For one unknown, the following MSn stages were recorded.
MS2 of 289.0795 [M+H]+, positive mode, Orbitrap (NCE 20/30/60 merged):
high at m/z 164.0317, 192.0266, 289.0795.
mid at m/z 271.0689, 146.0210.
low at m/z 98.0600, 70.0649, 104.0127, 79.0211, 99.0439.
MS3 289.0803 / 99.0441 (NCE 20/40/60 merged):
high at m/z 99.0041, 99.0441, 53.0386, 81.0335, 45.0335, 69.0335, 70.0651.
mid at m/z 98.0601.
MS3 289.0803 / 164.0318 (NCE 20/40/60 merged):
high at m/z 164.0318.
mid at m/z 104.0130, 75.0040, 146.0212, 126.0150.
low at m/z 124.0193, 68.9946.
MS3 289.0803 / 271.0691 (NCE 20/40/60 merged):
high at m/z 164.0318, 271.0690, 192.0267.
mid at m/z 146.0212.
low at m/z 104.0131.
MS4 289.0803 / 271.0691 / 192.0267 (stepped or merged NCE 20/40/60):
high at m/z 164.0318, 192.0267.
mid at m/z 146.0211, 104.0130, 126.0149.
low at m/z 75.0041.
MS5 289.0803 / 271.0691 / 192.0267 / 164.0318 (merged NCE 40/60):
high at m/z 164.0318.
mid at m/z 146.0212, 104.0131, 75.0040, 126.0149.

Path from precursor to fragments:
C12H12F3N2O3+, minus C7H5F3N2O gives C5H7O2+
C12H12F3N2O3+, minus H2O gives C12H10F3N2O2+
Which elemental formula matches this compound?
C12H11F3N2O3
Any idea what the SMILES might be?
O=C(O)C1CCN(C(=O)c2ccc(C(F)(F)F)cn2)C1
